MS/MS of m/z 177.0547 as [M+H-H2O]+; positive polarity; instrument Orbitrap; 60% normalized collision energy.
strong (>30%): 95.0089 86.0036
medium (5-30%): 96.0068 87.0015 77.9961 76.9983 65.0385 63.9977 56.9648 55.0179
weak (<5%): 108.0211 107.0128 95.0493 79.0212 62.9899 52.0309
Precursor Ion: C10H9O3+
Formula: C10H10O4
Rdbe: 6
Smiles: O=C(O)c1cccc2c1OCCCO2
